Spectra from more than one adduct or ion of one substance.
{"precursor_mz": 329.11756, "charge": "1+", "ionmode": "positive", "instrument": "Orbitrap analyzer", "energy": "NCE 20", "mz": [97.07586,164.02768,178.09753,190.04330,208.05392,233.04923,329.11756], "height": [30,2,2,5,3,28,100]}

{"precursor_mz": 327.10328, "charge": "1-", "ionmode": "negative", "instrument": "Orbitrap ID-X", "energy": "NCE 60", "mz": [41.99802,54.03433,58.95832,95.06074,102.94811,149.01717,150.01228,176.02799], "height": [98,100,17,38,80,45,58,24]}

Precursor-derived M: 328.1103 from 329.11756 as [M+H]+; 328.1106 from 327.10328 as [M-H]-.
Q: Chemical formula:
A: C15H16N6OS
Q: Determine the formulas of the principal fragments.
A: from the [M+H]+ precursor, 233.04923 C10H9N4OS+, 190.04330 C9H8N3S+, 97.07586 C5H9N2+
Q: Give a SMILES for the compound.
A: Cc1cc(C(=O)NC2CN(c3ncnc4ccsc34)C2)n(C)n1
